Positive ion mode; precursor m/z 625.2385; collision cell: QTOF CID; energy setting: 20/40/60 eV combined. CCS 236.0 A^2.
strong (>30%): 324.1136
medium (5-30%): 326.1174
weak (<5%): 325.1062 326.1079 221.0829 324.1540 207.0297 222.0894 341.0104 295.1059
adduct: [2M+Na]+
formula: C16H19N3OS
groups: urea, benzene ring, pyrrolidine, thiazole
smiles: Cc1nc(-c2ccccc2)sc1CNC(=O)N1CCCC1
